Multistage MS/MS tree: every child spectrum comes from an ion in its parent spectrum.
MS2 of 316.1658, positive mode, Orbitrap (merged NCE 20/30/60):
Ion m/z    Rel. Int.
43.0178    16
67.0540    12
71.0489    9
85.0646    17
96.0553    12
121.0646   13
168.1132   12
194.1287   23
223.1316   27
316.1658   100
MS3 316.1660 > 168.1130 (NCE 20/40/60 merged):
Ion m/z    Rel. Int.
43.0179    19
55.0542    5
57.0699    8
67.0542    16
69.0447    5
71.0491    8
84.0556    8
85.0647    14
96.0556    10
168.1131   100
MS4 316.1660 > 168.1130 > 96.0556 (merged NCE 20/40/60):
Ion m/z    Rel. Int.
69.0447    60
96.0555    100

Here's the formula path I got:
C17H22N3O3+ -(C9H8O2)-> C8H14N3O+ -(C4H8O)-> C4H6N3+
ADDUCT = [M+H]+
FORMULA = C17H21N3O3
SMILES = CC(Oc1ccccc1)C(=O)Nc1cnn(CC2CCCO2)c1
